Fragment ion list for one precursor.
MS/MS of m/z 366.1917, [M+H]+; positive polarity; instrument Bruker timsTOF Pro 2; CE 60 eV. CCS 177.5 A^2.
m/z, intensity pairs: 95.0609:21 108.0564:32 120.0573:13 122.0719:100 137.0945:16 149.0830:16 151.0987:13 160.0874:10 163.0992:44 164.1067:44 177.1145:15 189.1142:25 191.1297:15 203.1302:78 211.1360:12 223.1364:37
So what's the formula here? C15H23F4N5O
Groups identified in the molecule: alcohol, tertiary amine, aniline nitrogen, pyrrolidine, pyrimidine, trifluoromethyl
Predicted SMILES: CN(CC1CC(F)CN1c1ccnc(N(C)C)n1)CC(O)C(F)(F)F
